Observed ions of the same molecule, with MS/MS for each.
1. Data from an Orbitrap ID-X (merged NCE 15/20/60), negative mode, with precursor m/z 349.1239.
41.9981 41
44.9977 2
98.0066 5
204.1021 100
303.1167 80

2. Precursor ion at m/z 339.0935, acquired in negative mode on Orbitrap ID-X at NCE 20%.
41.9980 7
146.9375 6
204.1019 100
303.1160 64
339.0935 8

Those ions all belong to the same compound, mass 304.1257 from 349.1239 as [M+HCOO]-, 304.1241 from 339.0935 as [M+Cl]-.
{"formula": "C16H20N2O2S", "fragments": "from the [M+Cl]- precursor, 303.1160 C16H19N2O2S-; 41.9980 CNO-", "smiles": "CC(O)(CCc1ccccc1)CNC(=O)Nc1cccs1"}
